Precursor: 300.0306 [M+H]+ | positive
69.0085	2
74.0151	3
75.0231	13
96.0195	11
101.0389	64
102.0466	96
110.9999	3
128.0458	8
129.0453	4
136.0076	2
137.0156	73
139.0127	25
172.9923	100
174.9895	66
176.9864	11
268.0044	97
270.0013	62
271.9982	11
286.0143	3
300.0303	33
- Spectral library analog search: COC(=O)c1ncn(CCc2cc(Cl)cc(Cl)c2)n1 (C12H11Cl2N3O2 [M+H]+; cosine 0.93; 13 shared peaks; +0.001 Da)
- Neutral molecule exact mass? 299.0228
- Formula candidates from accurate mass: C12H11Cl2N3O2 (+1.6 ppm), C13H8F3NO2S (+1.8 ppm), C14H7FN3O2P (-8.9 ppm); 61 CHNOPSFCl formulas within 10 ppm
- Determine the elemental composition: C12H11Cl2N3O2
- Give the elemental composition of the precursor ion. C12H12Cl2N3O2+
- Molecular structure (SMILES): n1c(C(=O)OC)ncn1CCc1cccc(Cl)c1Cl
- MS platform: Bruker timsTOF Pro 2
- Collision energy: stepped 20/40/60 eV
- CCS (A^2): 161.4
